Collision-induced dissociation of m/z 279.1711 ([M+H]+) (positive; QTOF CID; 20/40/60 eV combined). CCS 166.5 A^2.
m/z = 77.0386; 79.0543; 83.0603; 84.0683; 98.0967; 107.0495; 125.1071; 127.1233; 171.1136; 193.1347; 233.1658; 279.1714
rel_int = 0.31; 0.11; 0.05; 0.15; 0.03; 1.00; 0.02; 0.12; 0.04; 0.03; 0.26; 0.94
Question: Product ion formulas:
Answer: 233.1658 C14H21N2O+, 171.1136 C8H15N2O2+, 127.1233 C7H15N2+, 107.0495 C7H7O+, 84.0683 C4H8N2+, 83.0603 C4H7N2+, 79.0543 C6H7+, 77.0386 C6H5+
Question: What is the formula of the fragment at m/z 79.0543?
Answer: C6H7+
Question: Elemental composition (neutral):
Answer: C15H22N2O3
Question: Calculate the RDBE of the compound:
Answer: 6
Question: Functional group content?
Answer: carboxylic acid; phenol; tertiary amine; benzene ring; piperazine
Question: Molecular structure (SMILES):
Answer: c1c(O)cccc1CN1CCN(C(CC)C(=O)O)CC1
